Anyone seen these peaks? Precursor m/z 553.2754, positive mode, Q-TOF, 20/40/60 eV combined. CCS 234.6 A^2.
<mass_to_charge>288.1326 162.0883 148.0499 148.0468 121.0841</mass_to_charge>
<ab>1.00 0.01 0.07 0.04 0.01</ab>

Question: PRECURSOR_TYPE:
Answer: [2M+Na]+
Question: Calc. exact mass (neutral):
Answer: 265.1426
Question: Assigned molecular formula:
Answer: C13H19N3O3
Question: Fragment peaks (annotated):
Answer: 288.1326 C13H19N3NaO3+; 148.0499 C7H6N3O+
Question: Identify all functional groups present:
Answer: carboxylic acid, amide, pyrazole
Question: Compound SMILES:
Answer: Cn1cc(C(=O)NC2(CC(=O)O)CCCCC2)cn1
